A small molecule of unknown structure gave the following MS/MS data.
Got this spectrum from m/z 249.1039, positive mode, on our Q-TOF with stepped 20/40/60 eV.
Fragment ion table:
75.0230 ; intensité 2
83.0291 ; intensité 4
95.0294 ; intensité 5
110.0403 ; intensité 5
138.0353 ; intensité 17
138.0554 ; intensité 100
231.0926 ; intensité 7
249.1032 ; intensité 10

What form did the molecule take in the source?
[M+H]+
Exercise: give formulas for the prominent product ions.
231.0926 C13H12FN2O+; 138.0554 C7H8NO2+; 138.0353 C7H5FNO+; 110.0403 C6H5FN+; 95.0294 C6H4F+
Q: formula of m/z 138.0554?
C7H8NO2+
Formula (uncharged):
C13H13FN2O2
SMILES:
CC(C)c1cc(C(=O)Nc2cccc(F)c2)no1
